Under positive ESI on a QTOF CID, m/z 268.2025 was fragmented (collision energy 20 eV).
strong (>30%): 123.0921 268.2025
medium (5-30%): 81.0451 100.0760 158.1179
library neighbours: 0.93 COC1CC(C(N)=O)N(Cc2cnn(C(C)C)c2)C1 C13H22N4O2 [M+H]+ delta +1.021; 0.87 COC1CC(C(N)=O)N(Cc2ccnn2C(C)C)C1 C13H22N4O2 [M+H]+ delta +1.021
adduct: [M+H]+
formula: C14H25N3O2
diagnostic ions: 100.0760 = methylene-morpholinium
groups: methoxy; tertiary amine; morpholine; imidazole
smiles: C(CC1COCCN1Cc1nccn1C(C)C)OC
name: 3-(2-methoxyethyl)-4-{[1-(propan-2-yl)-1H-imidazol-2-yl]methyl}morpholine
